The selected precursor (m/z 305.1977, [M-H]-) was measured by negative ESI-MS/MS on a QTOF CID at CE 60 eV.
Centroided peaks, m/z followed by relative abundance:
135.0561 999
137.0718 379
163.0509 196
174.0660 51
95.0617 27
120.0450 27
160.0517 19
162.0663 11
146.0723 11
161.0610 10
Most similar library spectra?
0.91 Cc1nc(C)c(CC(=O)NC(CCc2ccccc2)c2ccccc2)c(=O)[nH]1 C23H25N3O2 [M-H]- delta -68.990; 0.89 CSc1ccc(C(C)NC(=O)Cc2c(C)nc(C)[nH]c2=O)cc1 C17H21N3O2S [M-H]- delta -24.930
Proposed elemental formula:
C16H26N4O2
Assigned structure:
Cc1nc(C)c(CC(=O)NC(C)CN2CCCCC2)c(=O)[nH]1
